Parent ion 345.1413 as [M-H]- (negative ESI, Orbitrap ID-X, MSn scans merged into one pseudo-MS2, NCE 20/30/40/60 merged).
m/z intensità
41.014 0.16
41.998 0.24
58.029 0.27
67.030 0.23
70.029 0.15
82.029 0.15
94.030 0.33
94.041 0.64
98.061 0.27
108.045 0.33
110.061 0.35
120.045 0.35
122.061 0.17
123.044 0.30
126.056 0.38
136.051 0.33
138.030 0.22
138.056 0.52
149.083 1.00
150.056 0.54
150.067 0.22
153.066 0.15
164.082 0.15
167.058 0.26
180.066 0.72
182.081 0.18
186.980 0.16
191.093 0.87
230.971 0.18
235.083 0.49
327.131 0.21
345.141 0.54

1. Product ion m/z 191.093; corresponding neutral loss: C4H10O6
2. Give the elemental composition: C13H22N4O7
3. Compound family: Organic acids and derivatives > Carboxylic acids and derivatives > Carboxylic acid derivatives
4. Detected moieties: carboxylic acid; amide; alcohol; methoxy; guanidine
5. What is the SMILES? COC(C(O)CO)C1OC(C(=O)O)=CC(N=C(N)N)C1NC(C)=O
6. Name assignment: Laninamivir
